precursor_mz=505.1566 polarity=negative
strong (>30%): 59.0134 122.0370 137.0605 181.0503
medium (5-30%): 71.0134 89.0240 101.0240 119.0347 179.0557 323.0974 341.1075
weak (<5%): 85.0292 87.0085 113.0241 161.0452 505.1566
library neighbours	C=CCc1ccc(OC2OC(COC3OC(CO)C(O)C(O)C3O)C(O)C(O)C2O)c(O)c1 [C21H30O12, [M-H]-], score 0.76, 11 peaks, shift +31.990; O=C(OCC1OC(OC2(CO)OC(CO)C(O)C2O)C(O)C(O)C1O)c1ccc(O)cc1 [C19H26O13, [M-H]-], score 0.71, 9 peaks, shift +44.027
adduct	[M-H]-
formula	C21H30O14
fragments	181.0503 C9H9O4-; 179.0557 C6H11O6-; 137.0605 C8H9O2-; 122.0370 C7H6O2-; 59.0134 C2H3O2-
groups	ester; phenol; alcohol; methoxy; benzene ring
smiles	O(C1OC(CO)C(OC(=O)c2c(C)cc(O)cc2OC)C(O)C1O)C1C(O)C(O)C(O)C(O)C1O
instrument	Orbitrap ID-X
collision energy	NCE 20/30/60 merged
